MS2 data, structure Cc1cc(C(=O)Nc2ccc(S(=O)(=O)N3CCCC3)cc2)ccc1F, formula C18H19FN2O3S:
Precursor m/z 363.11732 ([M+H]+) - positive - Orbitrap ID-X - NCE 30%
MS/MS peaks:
peakList = [(70.06480,403,"C4H8N+"),(72.08043,167,"C4H10N+"),(137.03937,1000,"C8H6FO+"),(228.08192,594,"C14H11FNO+"),(292.04395,362,"C14H11FNO3S+")]
